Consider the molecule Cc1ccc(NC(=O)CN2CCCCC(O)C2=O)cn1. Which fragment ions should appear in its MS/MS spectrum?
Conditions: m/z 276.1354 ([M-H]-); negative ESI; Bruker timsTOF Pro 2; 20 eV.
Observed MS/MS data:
strong [>30%] | 248.141; 276.136
medium [5-30%] | 107.062; 164.083; 230.130; 258.125
weak [<5%] | 140.072; 142.087; 246.125
